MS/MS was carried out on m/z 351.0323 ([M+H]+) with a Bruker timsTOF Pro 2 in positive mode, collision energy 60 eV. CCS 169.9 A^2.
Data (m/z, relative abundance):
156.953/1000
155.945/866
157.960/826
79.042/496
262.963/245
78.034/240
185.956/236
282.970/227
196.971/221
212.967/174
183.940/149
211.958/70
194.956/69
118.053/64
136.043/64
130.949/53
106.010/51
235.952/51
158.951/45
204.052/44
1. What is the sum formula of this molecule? C13H14BrF3N2O
2. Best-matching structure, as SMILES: CC(C1CC1)N(CC(F)(F)F)C(=O)c1cncc(Br)c1
